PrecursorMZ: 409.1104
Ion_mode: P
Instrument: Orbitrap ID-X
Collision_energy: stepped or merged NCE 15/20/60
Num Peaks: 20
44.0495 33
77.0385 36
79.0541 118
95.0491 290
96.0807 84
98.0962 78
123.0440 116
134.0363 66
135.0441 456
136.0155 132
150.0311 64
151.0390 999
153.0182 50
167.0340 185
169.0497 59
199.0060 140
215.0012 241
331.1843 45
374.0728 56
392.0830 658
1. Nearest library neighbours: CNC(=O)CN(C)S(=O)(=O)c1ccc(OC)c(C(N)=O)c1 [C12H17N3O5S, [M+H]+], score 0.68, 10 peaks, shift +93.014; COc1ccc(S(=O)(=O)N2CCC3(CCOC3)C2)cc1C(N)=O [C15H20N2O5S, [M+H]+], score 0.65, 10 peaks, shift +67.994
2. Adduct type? [M+NH4]+
3. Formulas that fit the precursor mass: C11H9F4N9O3 (+0.3 ppm), C9H11F6N9S (+0.9 ppm), C15H21NO7S2 (+1.6 ppm), C9H19F5N3O4PS (+3.0 ppm), C12H19ClN7O2PS (+4.8 ppm); 89 CHNOPSFCl formulas within 5 ppm
4. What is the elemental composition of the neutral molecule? C15H21NO7S2
5. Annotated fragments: 392.0830 C15H22NO7S2+; 215.0012 C8H7O5S+; 151.0390 C8H7O3+; 135.0441 C8H7O2+; 95.0491 C6H7O+
6. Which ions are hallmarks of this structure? 135.0441 = methylenedioxybenzyl or methoxybenzoyl
7. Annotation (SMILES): O=C(O)c1cc(S(=O)(=O)N2CCCC(S(C)(=O)=O)CC2)ccc1OC
